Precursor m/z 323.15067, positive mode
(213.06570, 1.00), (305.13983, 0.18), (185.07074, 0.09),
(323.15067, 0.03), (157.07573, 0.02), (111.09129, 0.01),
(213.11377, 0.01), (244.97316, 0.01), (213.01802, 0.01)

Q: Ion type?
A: [M+H]+
Q: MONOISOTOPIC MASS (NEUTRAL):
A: 322.1430
Q: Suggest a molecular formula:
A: C18H18N4O2
Q: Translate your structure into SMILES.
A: O=C(Cn1cc(-c2ccccc2)ncc1=O)NCCn1cccc1
Q: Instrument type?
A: Orbitrap ID-X
Q: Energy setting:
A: 20% (normalized)
